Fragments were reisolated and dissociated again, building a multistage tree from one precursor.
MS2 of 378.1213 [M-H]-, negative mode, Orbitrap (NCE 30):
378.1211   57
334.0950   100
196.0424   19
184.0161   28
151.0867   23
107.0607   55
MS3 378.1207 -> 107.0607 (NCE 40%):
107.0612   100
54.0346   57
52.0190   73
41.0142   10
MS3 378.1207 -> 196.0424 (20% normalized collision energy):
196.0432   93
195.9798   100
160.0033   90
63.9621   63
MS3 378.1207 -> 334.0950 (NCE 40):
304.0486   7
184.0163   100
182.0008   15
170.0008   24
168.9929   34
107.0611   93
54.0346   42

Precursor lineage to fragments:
C18H21ClN3O4- -(C12H14ClNO4)-> C6H7N2-
C18H21ClN3O4- -(C2H4O)-> C16H17ClN3O3-
FORMULA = C18H22ClN3O4
SMILES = COc1cc(CNC(=O)c2n[nH]c3c2CC(C)OC3C)cc(Cl)c1OC
